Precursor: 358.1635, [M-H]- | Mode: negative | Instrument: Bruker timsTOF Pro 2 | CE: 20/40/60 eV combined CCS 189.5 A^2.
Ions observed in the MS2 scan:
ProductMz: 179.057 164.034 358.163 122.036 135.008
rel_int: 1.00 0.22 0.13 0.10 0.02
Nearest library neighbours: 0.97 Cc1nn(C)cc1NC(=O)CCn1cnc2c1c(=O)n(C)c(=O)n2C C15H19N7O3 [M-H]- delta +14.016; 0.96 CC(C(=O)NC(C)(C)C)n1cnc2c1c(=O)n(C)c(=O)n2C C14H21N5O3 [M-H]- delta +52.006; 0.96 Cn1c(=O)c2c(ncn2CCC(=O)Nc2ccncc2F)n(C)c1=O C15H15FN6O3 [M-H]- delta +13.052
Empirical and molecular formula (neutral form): C16H21N7O3
Q: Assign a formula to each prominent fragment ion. 179.057 C7H7N4O2-; 122.036 C5H4N3O-
In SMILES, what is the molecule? CC(C)n1nccc1NC(=O)CCn1cnc2c1c(=O)n(C)c(=O)n2C
